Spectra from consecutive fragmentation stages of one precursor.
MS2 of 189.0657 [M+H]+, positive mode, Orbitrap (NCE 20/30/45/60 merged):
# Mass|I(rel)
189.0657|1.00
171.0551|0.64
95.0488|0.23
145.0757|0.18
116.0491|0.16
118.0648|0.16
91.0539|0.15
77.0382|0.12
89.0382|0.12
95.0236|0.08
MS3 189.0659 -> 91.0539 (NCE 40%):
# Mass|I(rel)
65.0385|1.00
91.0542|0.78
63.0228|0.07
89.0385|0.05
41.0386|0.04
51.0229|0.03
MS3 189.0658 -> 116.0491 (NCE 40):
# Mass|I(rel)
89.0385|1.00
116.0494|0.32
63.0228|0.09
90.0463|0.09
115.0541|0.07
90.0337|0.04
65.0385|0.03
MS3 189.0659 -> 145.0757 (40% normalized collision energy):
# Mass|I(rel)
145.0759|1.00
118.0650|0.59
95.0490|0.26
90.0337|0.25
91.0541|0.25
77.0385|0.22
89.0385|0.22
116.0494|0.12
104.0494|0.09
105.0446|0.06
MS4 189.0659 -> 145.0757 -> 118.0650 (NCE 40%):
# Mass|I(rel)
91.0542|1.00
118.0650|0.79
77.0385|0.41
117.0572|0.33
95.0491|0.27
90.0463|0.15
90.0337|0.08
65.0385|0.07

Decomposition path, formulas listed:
C10H9N2O2+ -(CO2)-> C9H9N2+ -(CHN)-> C8H8N+
Which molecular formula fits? C10H8N2O2
Identify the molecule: 1-phenyl-1H-pyrazole-5-carboxylic acid
Deduced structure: O=C(O)c1ccnn1-c1ccccc1
